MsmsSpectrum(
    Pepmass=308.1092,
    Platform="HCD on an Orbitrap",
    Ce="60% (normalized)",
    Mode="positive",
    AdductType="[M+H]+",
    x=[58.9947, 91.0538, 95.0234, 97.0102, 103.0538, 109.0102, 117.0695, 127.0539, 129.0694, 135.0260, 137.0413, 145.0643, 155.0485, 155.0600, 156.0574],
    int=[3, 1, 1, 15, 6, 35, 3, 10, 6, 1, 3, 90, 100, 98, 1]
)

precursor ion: C19H18NOS+
formula: C19H17NOS
smiles: C1CC1(CNC(=O)c1cccc2ccccc12)c1cccs1
